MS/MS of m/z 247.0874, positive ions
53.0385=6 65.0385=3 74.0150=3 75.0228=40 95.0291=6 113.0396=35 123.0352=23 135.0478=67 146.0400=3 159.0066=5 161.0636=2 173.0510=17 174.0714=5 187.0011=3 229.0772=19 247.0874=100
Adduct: [M+H]+
Neutral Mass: 246.0805
Formula: C13H11FN2O2
Precursor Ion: C13H12FN2O2+
Fragments: 229.0772 C13H10FN2O+; 173.0510 C10H6FN2+; 95.0291 C6H4F+; 75.0228 C6H3+
Smiles: O=C(O)c1nn(-c2cccc(F)c2)c2c1CCC2
Instrument: Orbitrap ID-X, MSn scans merged into one pseudo-MS2
Collision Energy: stepped or merged NCE 20/40/60
